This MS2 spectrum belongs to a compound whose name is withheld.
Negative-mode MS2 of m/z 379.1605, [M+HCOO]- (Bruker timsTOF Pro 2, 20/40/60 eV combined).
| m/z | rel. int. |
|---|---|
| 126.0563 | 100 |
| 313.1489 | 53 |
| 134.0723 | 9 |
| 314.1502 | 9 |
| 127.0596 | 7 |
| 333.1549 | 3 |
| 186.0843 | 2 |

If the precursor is [M+HCOO]-, then M = 379.1605 - 44.9982 = 334.1623 Da.
10 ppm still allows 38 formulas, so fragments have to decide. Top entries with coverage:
C17H23FN4S -1.3 ppm, 100%
C14H21F3N4O2 +1.9 ppm, 100%
C12H18N10O2 +2.6 ppm, 100%
C10H17F3N10 +9.9 ppm, 100%
In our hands C14H21F3N4O2 and C12H18N10O2 covered the product ions equally; we went with C14H21F3N4O2 (+1.9 ppm, RDBE 5).
Peak-by-peak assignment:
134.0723 C7H8N3-, loss of C8H14F3NO4
126.0563 C6H8NO2-, loss of C9H14F3N3O2
So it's Cc1nn(C)c(C)c1C(NC(=O)NCC1(CO)CC1)C(F)(F)F, which fits C14H21F3N4O2.
